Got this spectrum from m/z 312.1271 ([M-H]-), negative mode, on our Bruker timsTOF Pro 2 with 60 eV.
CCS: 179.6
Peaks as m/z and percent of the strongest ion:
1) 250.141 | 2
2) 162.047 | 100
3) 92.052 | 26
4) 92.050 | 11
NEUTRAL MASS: 313.1339
CANDIDATE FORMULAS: C16H16FN5O (+1.6 ppm), C17H25Cl2N (-6.5 ppm), C11H19N7O2S (+7.3 ppm); 33 CHNOPSFCl formulas within 10 ppm
FORMULA: C16H16FN5O
SMILES: N#CC1(C(=O)NCc2nc(-c3ccc(F)cc3)n[nH]2)CCCC1
